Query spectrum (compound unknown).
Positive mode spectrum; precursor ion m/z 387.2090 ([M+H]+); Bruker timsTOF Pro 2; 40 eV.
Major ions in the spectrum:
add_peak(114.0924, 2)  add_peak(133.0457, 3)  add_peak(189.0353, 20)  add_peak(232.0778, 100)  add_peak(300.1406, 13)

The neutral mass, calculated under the [M+H]+ assumption, is 387.2090 - 1.0073 = 386.2017 Da.
72 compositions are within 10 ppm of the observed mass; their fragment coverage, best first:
C19H28F2N2O4 0.0 ppm, 100%
C17H30F4N2OS +0.6 ppm, 100%
C14H26N8O5 -2.3 ppm, 100%
C22H27FN2O3 +3.0 ppm, 100%
Equal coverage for C22H27FN2O3 and C14H26N8O5 in the MS/MS; the formula we report is C22H27FN2O3 (+3.0 ppm, RDBE 10).
What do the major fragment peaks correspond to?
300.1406 C18H19FNO2+, loss of morpholine (C4H9NO)
232.0778 C13H11FNO2+, loss of C9H17NO
189.0353 C11H6FO2+, loss of C11H22N2O
The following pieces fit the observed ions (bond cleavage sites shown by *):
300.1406 *CCN(C(=O)c1ccc(-c2ccc(F)cc2)o1)C1CCCC1
232.0778 *CCN(*)C(=O)c1ccc(-c2ccc(F)cc2)o1
189.0353 *C(=O)c1ccc(-c2ccc(F)cc2)o1
Verdict: N-cyclopentyl-5-(4-fluorophenyl)-N-[2-(morpholin-4-yl)ethyl]furan-2-carboxamide, formula C22H27FN2O3, SMILES c1cc(F)ccc1-c1ccc(C(=O)N(CCN2CCOCC2)C2CCCC2)o1.
